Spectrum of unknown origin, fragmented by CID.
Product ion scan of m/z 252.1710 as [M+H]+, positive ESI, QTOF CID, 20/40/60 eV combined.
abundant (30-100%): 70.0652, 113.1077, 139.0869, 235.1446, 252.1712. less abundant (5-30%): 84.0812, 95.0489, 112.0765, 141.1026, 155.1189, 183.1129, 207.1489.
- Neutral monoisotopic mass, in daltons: 251.1634
- Peak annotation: 235.1446 C13H19N2O2+, 139.0869 C7H11N2O+, 70.0652 C4H8N+
- Annotated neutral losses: H3N (ammonia) to 235.1446
- Which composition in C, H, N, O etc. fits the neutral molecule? C13H21N3O2
- Canonical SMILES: NC1(CC(=O)N2CCN(C3CC3)C(=O)C2)CCC1
